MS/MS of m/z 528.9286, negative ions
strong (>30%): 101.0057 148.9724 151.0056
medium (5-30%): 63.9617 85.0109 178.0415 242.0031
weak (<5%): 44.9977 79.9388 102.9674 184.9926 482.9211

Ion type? [M+HCOO]-. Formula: C18H14BrClN2O3S2. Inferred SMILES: c1(Br)ccc(C(=O)N=C2SC3CS(=O)(=O)CC3N2c2ccc(Cl)cc2)cc1. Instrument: Orbitrap ID-X. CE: stepped or merged NCE 15/20/60.
